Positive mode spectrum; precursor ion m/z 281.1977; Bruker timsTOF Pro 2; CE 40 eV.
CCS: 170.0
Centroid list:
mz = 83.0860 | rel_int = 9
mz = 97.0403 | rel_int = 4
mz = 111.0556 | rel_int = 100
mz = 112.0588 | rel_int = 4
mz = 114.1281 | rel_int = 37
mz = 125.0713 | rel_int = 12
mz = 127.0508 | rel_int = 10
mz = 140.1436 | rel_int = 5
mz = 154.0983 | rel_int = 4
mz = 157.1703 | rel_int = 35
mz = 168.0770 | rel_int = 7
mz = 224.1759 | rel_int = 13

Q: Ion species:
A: [M+H]+
Q: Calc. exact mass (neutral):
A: 280.1899
Q: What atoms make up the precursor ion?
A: C14H25N4O2+
Q: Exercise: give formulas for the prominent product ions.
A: 157.1703 C9H21N2+, 114.1281 C7H16N+, 111.0556 C5H7N2O+
Q: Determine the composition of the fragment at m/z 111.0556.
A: C5H7N2O+
Q: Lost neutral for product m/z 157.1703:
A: C5H4N2O2
Q: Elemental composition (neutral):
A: C14H24N4O2
Q: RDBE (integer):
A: 5
Q: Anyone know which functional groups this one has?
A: amide; tertiary amine; piperazine
Q: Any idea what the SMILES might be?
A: Cc1nonc1CC(=O)N1CCN(C)CC1CC(C)C
